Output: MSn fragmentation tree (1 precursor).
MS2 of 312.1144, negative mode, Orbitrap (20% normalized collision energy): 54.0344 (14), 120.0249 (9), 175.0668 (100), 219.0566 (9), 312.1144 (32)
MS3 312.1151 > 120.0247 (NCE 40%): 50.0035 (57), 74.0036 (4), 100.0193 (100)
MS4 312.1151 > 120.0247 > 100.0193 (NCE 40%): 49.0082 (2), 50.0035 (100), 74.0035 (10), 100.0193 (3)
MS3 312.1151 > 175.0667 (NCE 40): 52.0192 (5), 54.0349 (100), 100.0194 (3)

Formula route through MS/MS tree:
C17H15FN3O2- -(C7H7NO2)-> C10H8FN2-
Q: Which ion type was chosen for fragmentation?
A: [M-H]-
Q: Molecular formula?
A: C17H16FN3O2
Q: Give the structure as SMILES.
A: Cn1nc(-c2ccc(F)cc2)cc1C(=O)NCCc1ccoc1
